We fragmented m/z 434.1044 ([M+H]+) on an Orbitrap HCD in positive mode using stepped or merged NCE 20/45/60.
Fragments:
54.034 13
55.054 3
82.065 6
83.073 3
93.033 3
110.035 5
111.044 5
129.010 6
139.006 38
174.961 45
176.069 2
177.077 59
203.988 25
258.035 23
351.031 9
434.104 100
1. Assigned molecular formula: C19H20ClN5O3S
2. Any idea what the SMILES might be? O=S(=O)(c1ccccc1Cl)N1CCC(COc2ccc3nnc(C4CC4)n3n2)C1
